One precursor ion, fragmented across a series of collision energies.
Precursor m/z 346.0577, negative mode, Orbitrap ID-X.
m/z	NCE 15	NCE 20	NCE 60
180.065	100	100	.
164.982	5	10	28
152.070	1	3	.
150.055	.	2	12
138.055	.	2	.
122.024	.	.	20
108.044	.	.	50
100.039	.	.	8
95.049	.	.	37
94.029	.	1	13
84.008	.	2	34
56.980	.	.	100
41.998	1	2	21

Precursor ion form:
[M-H]-
Product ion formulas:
164.982 C8H5S2-, 150.055 C8H8NO2-, 122.024 C6H4NO2-, 108.044 C6H6NO-, 95.049 C6H7O-, 94.029 C5H4NO-, 84.008 C3H2NO2-, 41.998 CNO-
Suggest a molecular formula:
C17H17NO3S2
Identify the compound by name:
N-(2-{[2,2'-bithiophene]-5-yl}-2-hydroxyethyl)-2,5-dimethylfuran-3-carboxamide
Structure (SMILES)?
Cc1cc(C(=O)NCC(O)c2ccc(-c3cccs3)s2)c(C)o1
